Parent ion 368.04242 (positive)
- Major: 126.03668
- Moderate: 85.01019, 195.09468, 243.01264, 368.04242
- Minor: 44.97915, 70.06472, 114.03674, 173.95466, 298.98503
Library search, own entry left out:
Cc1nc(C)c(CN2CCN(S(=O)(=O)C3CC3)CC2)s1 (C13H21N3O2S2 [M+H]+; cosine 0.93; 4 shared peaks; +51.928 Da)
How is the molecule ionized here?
[M+H]+
Provide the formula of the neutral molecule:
C15H18BrN3OS
Which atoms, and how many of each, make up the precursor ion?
C15H19BrN3OS+
Write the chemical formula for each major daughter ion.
243.01264 C9H12BrN2O+, 195.09468 C10H15N2S+, 126.03668 C6H8NS+
Which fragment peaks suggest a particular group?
70.06472 = pyrrolinium (proline/pyrrolidine immonium)
SMILES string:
Cc1nc(C)c(CN2CCC(Oc3ccncc3Br)C2)s1
MS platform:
Orbitrap ID-X
Collision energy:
merged NCE 15/20/60
